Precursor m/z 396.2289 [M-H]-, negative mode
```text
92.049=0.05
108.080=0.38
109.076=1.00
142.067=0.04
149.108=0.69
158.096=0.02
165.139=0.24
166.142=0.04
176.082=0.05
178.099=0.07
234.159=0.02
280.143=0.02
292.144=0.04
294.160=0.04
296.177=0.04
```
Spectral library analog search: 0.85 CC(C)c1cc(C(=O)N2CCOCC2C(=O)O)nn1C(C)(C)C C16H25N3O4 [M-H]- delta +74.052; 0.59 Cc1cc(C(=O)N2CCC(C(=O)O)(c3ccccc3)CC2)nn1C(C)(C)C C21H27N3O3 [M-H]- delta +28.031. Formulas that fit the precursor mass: C15H35N5O5S (+0.7 ppm), C23H31N3O3 (-0.9 ppm), C16H37ClN5O2P (-2.9 ppm), C13H29F6N7 (-6.8 ppm); 49 CHNOPSFCl formulas within 10 ppm. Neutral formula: C23H31N3O3. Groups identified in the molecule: carboxylic acid; amide; benzene ring; piperidine; pyrazole. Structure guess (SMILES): CC(C)c1cc(C(=O)N2CCC(C(=O)O)(c3ccccc3)CC2)nn1C(C)(C)C. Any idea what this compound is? 1-[1-tert-butyl-5-(propan-2-yl)-1H-pyrazole-3-carbonyl]-4-phenylpiperidine-4-carboxylic acid. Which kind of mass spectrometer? Bruker timsTOF Pro 2. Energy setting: 60 eV. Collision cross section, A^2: 225.4.
